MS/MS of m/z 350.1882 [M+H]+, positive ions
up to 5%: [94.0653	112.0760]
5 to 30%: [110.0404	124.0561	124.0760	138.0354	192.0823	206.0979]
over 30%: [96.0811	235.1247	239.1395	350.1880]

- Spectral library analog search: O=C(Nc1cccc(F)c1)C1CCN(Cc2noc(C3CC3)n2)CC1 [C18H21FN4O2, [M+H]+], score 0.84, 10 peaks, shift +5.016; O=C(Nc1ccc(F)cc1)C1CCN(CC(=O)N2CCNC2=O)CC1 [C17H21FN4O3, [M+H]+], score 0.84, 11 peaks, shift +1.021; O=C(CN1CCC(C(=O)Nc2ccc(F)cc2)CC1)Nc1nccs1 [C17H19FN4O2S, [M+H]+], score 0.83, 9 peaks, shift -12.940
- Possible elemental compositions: C18H24FN3O3 (+2.2 ppm), C18H24F5N (-5.6 ppm), C23H24FNO (-9.4 ppm); 39 CHNOPSFCl formulas within 10 ppm
- Molecular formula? C18H24FN3O3
- Precursor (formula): C18H25FN3O3+
- Which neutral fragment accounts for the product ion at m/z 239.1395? C6H6FN
- Connectivity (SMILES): C1CN(CC(=O)N2CCOCC2)CCC1C(=O)Nc1ccc(F)cc1
- Substance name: N-(4-fluorophenyl)-1-[2-(morpholin-4-yl)-2-oxoethyl]piperidine-4-carboxamide
- Instrument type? Bruker timsTOF Pro 2
- Which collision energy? stepped 20/40/60 eV
- Collision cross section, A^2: 191.0
